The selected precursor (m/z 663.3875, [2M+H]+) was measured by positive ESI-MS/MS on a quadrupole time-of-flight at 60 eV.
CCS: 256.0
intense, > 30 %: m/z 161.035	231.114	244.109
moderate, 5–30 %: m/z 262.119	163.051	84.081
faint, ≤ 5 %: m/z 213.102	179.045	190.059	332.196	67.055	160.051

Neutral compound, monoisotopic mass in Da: 331.1896. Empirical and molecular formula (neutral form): C18H25N3O3. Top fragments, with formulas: 262.119 C13H16N3O3+; 244.109 C13H14N3O2+; 231.114 C13H15N2O2+; 163.051 C8H7N2O2+; 161.035 C8H5N2O2+. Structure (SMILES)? CC(C)(C)Cn1c(=O)[nH]c2cccc(C(=O)NCC3CC(O)C3)c21.
